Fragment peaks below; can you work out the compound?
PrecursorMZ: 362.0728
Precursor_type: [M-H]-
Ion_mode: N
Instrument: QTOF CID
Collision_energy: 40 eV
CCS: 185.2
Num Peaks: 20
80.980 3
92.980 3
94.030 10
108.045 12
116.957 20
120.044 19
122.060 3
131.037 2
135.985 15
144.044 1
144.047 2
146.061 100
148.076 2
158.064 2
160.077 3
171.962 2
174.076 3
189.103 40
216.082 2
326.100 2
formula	C17H18ClN3O2S
smiles	O=C(NCc1ccc(Cl)s1)N1CC2CC(C1)c1cccc(=O)n1C2
